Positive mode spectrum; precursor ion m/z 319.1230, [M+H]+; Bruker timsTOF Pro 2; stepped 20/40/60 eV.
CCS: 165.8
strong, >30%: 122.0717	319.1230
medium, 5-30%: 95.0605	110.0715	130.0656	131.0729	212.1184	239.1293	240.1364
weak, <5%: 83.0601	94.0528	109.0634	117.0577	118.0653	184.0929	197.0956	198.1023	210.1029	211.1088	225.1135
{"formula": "C15H18N4O2S", "groups": "aniline nitrogen; sulfonamide; benzene ring; pyrimidine", "smiles": "Cc1cc(N2CCN(S(C)(=O)=O)c3ccccc3C2)ncn1"}
